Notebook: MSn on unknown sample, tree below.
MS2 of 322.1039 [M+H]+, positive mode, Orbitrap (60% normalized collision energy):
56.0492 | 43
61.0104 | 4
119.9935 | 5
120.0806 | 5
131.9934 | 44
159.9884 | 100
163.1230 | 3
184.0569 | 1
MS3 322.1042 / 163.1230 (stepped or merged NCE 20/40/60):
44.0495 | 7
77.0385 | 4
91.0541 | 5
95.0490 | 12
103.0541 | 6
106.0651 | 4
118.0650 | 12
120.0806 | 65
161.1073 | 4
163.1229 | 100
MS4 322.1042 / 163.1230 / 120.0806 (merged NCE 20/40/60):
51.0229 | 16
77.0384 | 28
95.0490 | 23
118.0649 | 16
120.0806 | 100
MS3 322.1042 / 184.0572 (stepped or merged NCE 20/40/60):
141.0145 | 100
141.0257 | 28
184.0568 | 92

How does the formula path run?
C15H20N3OS2+, minus C5H5NOS2 gives C10H15N2+, minus C2H5N gives C8H10N+
1. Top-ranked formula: C15H19N3OS2
2. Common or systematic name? 2-(4,5-dihydro-1,3-thiazol-2-ylsulfanyl)-1-(4-phenylpiperazin-1-yl)ethanone
3. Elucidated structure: O=C(CSC1=NCCS1)N1CCN(c2ccccc2)CC1
